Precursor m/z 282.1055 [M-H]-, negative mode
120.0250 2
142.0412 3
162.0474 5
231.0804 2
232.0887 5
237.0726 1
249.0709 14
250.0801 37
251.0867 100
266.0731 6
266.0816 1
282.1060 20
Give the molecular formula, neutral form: C16H14FN3O. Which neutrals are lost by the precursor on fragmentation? CH4O (methanol) to 250.0801. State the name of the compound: 8-fluoro-N-[3-(methoxymethyl)phenyl]quinazolin-4-amine. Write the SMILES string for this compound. COCc1cccc(Nc2ncnc3c(F)cccc23)c1. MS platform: Bruker timsTOF Pro 2. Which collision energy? 40 eV. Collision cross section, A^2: 167.0.
